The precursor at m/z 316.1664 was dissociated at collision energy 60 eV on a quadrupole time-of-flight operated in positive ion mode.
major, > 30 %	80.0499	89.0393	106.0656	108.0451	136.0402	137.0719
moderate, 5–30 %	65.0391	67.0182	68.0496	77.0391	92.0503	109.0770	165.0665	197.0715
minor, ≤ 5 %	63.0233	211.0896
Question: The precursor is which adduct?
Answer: [M+H]+
Question: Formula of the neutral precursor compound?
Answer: C17H21N3O3
Question: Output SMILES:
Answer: CCOCc1ccc(NC(=O)c2c(C)c(C)nn(C)c2=O)cc1
